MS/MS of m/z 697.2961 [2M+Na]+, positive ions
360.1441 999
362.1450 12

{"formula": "C18H19N5O2", "precursor_ion": "C36H38N10NaO4+", "rdbe": "12", "instrument": "Bruker timsTOF Pro 2", "collision_energy": "40 eV", "ccs": "268.3"}
